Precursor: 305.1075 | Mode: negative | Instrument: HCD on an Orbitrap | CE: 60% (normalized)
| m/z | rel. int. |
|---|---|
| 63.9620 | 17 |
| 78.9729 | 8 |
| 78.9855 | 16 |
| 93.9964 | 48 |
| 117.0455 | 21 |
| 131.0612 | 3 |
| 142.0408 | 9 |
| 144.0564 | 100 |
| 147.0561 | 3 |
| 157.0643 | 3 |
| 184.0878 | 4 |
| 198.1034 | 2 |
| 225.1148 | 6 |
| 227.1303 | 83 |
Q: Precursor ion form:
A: [M-H]-
Q: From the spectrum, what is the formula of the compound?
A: C14H18N4O2S
Q: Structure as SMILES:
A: CS(=O)(=O)N1CCC(CNc2ncnc3ccccc23)C1
